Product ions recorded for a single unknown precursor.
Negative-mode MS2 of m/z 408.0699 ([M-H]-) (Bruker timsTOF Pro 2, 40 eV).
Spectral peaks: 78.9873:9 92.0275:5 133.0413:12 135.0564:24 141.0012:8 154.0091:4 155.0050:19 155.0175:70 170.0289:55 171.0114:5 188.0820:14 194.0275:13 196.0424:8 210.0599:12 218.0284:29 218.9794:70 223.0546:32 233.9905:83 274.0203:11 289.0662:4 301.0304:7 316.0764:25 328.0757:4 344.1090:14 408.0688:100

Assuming [M-H]-, what neutral mass results? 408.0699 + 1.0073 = 409.0772 Da.
There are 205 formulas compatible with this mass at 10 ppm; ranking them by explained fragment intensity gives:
C16H17FN5O3PS -0.5 ppm, 100%
C17H19N3O5S2 +1.4 ppm, 100%
C14H20FN3O6S2 -1.4 ppm, 100%
Fragment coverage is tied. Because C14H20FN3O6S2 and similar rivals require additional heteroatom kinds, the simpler C17H19N3O5S2 is chosen (+1.4 ppm; RDBE 10).
Going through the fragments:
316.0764 C15H14N3O3S-, loss of C2H4O2S
233.9905 C7H8NO4S2-, loss of C10H10N2O
223.0546 C10H11N2O2S-, loss of C7H7NO3S
218.9794 C7H7O4S2-, loss of C10H11N3O
170.0289 C7H8NO2S-, loss of C10H10N2O3S
155.0175 C7H7O2S-, loss of C10H11N3O3S
135.0564 C7H7N2O-, loss of C10H11NO4S2
Parts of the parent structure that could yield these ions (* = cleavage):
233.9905 *NS(=O)(=O)c1cccc(S(C)(=O)=O)c1
223.0546 *c1cccc(S(=O)(=O)NC2CCN(*)C2)c1
218.9794 *S(=O)(=O)c1cccc(S(C)(=O)=O)c1
155.0175 *c1cccc(S(C)(=O)=O)c1
Structure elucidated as CS(=O)(=O)c1cccc(S(=O)(=O)NC2CCN(C(=O)c3ccccn3)C2)c1; its formula is C17H19N3O5S2.
